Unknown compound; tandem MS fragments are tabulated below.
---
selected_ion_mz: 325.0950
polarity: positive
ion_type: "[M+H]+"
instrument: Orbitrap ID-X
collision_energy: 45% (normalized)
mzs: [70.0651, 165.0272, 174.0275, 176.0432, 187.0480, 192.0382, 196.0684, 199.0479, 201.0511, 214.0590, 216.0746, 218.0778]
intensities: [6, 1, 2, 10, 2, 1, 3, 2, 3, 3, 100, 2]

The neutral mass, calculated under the [M+H]+ assumption, is 325.0950 - 1.0073 = 324.0877 Da.
Accurate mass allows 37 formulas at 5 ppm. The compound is C11H15F3N4O2S (+2.9 ppm, 5 rings plus double bonds).
Assign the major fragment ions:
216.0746 C9H9F3N3+, loss of C2H7NO2S
214.0590 C9H7F3N3+, loss of C2H9NO2S
196.0684 C9H8F2N3+, loss of C2H8FNO2S
176.0432 C6H5F3N3+, loss of C5H11NO2S
70.0651 C4H8N+, loss of C7H8F3N3O2S; pyrrolinium (proline/pyrrolidine immonium)
The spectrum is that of N-methyl-N-{1-[4-(trifluoromethyl)pyrimidin-2-yl]pyrrolidin-3-yl}methanesulfonamide, C11H15F3N4O2S, SMILES CN(C1CCN(c2nccc(C(F)(F)F)n2)C1)S(C)(=O)=O.
